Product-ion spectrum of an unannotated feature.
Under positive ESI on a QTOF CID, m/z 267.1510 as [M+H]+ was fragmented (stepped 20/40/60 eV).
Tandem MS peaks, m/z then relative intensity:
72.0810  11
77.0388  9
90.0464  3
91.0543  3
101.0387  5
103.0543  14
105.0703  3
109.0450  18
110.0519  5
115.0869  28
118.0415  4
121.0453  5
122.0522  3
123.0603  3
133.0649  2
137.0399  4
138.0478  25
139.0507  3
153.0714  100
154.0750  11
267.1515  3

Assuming [M+H]+, what neutral mass results? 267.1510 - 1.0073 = 266.1437 Da.
Candidate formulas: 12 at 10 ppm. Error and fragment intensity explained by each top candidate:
C14H19FN2O2 +2.5 ppm, 98%
C17H18N2O +6.8 ppm, 82%
C7H16F2N8O +8.3 ppm, 83%
Of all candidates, C14H19FN2O2 explains the product ions best (+2.5 ppm, RDBE 6).
Annotated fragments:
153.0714 C9H10FO+, loss of C5H10N2O
138.0478 C8H7FO+, loss of C6H13N2O
115.0869 C5H11N2O+, loss of C9H9FO
109.0450 C7H6F+, loss of C7H14N2O2; fluorobenzyl
103.0543 C8H7+, loss of C6H13FN2O2
77.0388 C6H5+, loss of C8H15FN2O2; phenyl
72.0810 C4H10N+, loss of C10H10FNO2
Structural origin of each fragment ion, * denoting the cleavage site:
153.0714 *C(C)c1ccc(OC)c(F)c1
115.0869 *NC(=O)NCC(=C)C
72.0810 *NCC(=C)C
Taken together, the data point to O=C(NCC(=C)C)NC(C)c1ccc(OC)c(F)c1 (C14H19FN2O2).
